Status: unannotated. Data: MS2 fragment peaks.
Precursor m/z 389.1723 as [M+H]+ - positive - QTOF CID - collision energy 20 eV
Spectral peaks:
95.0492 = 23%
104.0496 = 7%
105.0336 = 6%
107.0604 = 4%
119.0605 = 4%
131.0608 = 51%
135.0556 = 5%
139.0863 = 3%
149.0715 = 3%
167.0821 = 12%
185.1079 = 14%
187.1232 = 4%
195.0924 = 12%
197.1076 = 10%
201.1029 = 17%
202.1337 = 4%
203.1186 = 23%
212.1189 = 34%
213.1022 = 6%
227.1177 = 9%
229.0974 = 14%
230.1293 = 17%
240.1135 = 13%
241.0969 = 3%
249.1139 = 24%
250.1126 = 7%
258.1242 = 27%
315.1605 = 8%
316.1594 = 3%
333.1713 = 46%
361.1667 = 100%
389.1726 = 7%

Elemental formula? C21H20N6O2
Present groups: amide; lactam; benzene ring
Proposed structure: c1cccc2c1N(C(=O)Cn1nnc(-c3ccccc3)n1)C1(CCCC1)C(=O)N2
